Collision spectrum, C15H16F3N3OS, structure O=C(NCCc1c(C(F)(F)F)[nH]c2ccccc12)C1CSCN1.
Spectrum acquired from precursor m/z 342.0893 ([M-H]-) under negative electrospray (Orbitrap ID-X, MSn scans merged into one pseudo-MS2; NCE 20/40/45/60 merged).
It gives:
m/z	相対強度 %	帰属
141.0458	100
158.0411	11	C10H5FN-
167.0614	48	C11H7N2-
178.0473	10	C10H6F2N-
187.0677	57	C11H8FN2-
197.0457	25	C10H6F3N-
227.0801	41	C11H10F3N2-
236.0829	17
